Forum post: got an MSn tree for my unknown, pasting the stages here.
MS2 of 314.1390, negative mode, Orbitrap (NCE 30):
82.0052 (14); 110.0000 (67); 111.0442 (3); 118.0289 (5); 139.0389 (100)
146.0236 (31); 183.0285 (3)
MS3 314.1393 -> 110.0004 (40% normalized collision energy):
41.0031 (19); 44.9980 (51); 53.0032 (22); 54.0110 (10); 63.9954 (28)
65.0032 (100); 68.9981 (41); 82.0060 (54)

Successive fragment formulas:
C18H20NO4- -(C13H18NO)-> C5H2O3-
Adduct: [M-H]-
Formula: C18H21NO4
Smiles: CCCCc1ccc(NC(=O)c2cc(=O)c(OCC)co2)cc1
